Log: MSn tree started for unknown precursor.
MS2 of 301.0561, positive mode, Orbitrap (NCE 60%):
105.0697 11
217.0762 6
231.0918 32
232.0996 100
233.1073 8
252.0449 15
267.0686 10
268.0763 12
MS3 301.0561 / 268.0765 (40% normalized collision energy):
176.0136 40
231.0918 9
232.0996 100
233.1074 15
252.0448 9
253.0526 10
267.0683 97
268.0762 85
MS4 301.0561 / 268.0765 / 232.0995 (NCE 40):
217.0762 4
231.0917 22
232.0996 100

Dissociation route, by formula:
C16H14ClN2S+, minus HS gives C16H13ClN2+, minus ClH gives C16H12N2+
Q: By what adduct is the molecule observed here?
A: [M+H]+
Q: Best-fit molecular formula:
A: C16H13ClN2S
Q: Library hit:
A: 7-chloro-5-(2-methylphenyl)-1,3-dihydro-2H-1,4-benzodiazepine-2-thione
Q: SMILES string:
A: Cc1ccccc1C1=NCC(=S)Nc2ccc(Cl)cc21
